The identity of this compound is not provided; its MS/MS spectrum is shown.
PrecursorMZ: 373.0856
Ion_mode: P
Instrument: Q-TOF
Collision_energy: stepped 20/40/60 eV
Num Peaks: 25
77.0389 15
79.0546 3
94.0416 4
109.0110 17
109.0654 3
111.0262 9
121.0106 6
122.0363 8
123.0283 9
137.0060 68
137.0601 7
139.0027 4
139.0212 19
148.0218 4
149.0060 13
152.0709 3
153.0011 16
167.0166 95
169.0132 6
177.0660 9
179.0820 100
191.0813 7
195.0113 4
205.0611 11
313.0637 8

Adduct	[M+H]+
Formula	C18H16N2O5S
Smiles	COc1ccc(-c2noc(CSc3ccccc3C(=O)O)n2)cc1OC
